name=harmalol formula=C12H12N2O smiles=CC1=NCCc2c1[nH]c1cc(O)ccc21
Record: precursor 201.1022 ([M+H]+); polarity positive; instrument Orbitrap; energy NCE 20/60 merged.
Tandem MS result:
42.0338|60
68.0493|86
115.0541|34
117.0571|26
132.0806|33
158.0599|24
159.0677|32
160.0756|248
183.0679|24
184.0756|34
185.0709|36
186.0788|36
201.1023|1000
